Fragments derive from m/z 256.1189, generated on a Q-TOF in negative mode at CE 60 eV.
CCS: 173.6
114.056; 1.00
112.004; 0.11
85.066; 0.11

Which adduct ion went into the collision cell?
[M-H]-
Proposed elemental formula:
C12H19NO5
Suggested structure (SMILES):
O=C(O)C1CCCN1C(=O)COCC1CCCO1
